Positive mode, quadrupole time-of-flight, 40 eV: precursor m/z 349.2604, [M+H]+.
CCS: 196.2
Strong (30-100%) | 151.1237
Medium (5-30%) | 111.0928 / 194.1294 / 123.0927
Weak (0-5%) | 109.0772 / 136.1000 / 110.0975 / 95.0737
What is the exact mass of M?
348.2525
What's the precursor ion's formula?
C19H33N4O2+
Main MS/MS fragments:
194.1294 C10H16N3O+, 151.1237 C9H15N2+, 111.0928 C6H11N2+
Any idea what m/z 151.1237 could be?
C9H15N2+
The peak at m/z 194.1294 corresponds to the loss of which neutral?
C9H17NO
Predicted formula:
C19H32N4O2
Ring/double-bond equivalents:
6
Predicted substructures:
urea; pyrazole
Assigned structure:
CCOC1CC(NC(=O)NC(CC)c2c(C)nn(C)c2C)C12CCC2
